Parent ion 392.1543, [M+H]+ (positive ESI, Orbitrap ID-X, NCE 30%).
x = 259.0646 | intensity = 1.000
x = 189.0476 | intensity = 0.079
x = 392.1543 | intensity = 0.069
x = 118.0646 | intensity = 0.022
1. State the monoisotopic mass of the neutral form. 391.1467
2. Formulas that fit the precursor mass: C11H26ClN5O8 (+0.1 ppm), C10H26FN7O4S2 (-0.4 ppm), C21H21N5OS (+0.9 ppm), C18H28ClFNO3P (-2.3 ppm); 54 CHNOPSFCl formulas within 5 ppm
3. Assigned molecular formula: C21H21N5OS
4. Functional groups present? amide, aniline nitrogen, thioether, benzene ring
5. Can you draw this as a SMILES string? O=C(CSc1nnc2n1CCN2c1ccccc1)N1CCCc2ccccc21
